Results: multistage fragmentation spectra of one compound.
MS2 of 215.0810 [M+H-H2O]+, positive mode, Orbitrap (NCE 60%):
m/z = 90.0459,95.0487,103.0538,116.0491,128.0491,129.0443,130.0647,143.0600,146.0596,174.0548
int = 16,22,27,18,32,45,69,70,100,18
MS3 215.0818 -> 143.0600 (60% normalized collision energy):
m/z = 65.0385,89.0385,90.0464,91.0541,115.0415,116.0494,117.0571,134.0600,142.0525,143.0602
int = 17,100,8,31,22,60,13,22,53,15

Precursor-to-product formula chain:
C12H11N2O2+ -(C3H4O2)-> C9H7N2+
Formula	C12H12N2O3
Smiles	COc1ccc(C)cc1-n1ccc(C(=O)O)n1
